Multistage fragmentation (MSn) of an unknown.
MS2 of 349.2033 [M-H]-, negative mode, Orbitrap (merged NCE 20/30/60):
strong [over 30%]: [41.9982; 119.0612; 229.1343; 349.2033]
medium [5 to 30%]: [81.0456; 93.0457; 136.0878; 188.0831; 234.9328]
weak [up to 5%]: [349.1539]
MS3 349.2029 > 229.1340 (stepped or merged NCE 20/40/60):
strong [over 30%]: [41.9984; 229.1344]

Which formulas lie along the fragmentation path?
C21H25N4O- -(C7H8N2)-> C14H17N2O-
{"formula": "C21H26N4O", "smiles": "O=C(NC1CCc2nc[nH]c2C1)NC1C2CCC1Cc1ccccc1C2", "name": "1-(4,5,6,7-tetrahydro-1H-1,3-benzodiazol-5-yl)-3-{tricyclo[8.2.1.0,3,8]trideca-3,5,7-trien-13-yl}urea"}
